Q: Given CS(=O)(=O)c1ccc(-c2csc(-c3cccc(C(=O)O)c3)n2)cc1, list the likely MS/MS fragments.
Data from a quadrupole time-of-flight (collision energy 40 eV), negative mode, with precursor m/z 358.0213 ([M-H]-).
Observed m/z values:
Ion m/z: 299.0076, 235.0461, 251.0418, 314.0329, 78.9848, 134.0054
height: 100, 93, 33, 17, 8, 3
ann: C15H9NO2S2-, -, -, C16H12NO2S2-, CH3O2S-, -
